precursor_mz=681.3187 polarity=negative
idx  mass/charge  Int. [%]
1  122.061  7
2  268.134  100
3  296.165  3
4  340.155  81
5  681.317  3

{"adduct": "[2M-H]-", "formula": "C20H23NO4", "fragments": "340.155 C20H22NO4-, 268.134 C17H18NO2-, 122.061 C7H8NO-", "smiles": "Cc1ccc(C(C)C(=O)Nc2ccc(C)c(OC(C)C(=O)O)c2)cc1", "instrument": "Bruker timsTOF Pro 2", "collision_energy": "20/40/60 eV combined", "ccs": "257.2"}
